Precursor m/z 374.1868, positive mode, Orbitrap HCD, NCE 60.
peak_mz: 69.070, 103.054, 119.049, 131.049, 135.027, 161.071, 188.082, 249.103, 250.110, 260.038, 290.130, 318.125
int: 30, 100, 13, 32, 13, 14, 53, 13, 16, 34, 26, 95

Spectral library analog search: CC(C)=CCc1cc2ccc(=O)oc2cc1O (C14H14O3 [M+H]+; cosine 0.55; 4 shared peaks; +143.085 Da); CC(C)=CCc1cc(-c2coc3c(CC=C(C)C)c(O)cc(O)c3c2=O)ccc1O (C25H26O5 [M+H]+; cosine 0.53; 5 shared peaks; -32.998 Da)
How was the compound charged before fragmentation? [M+H]+
Molecular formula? C23H23N3O2
What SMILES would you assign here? COc1ccc(-n2nc(-c3ccc4c(c3)CCC(C)(C)O4)cc2CC#N)cc1
